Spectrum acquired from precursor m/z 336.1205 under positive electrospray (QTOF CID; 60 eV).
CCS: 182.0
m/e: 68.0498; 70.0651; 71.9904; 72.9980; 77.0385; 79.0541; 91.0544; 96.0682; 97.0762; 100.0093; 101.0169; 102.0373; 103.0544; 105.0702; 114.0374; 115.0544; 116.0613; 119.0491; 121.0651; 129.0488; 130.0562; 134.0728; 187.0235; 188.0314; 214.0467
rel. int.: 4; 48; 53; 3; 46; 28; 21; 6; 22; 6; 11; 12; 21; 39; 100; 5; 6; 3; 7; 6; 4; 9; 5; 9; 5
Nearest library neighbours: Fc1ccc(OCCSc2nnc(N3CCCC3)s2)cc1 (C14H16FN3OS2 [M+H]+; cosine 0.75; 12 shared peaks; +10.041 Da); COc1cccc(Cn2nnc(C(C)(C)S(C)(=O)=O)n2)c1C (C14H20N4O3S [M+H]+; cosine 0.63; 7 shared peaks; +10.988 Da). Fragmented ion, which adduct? [M+H]+. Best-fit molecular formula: C16H21N3OS2. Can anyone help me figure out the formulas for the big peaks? 105.0702 C8H9+; 91.0544 C7H7+; 79.0541 C6H7+; 77.0385 C6H5+; 70.0651 C4H8N+. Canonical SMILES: Cc1ccc(C)c(OCCSc2nnc(N3CCCC3)s2)c1.
